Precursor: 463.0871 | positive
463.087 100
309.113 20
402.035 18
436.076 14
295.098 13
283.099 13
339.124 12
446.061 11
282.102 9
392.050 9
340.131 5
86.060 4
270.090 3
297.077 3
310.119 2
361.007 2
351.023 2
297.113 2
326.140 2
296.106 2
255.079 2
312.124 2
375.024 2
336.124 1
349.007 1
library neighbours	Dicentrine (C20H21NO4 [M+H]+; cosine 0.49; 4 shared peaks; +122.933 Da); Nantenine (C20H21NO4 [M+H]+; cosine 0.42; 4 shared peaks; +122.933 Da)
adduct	[M+H]+
formula	C22H19BrN6O
fragments	446.061 C22H17BrN5O+; 402.035 C20H13BrN5+; 392.050 C19H15BrN5+; 283.099 C18H11N4+; 86.060 C4H8NO+
neutral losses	H3N (ammonia) to 446.061
smiles	Nc1ncnc2nc(-c3ccc(N4CCOCC4)nc3)cc(-c3cccc(Br)c3)c12
instrument	Orbitrap ID-X
collision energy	merged NCE 20/60
